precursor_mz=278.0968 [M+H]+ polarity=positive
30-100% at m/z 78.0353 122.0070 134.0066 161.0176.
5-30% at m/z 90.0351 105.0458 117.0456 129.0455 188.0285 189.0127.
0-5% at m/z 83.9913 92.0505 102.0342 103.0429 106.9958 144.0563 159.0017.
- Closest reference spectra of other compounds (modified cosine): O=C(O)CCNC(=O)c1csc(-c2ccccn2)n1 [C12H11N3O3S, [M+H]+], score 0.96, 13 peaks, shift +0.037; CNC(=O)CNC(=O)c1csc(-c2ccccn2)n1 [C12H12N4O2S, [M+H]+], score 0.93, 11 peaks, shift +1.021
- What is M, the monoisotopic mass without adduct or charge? 277.0885
- Formula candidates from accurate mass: C13H15N3O2S (+3.7 ppm), C9H15N3O7 (-5.3 ppm), C10H13F2N3O4 (+7.6 ppm); 32 CHNOPSFCl formulas within 10 ppm
- What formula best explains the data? C13H15N3O2S
- What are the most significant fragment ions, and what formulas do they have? 189.0127 C9H5N2OS+, 188.0285 C9H6N3S+, 161.0176 C8H5N2S+, 83.9913 C3H2NS+, 78.0353 C5H4N+
- Proposed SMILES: CCC(CO)NC(=O)c1csc(-c2ccccn2)n1
- Instrument: Bruker timsTOF Pro 2
- Energy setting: 60 eV
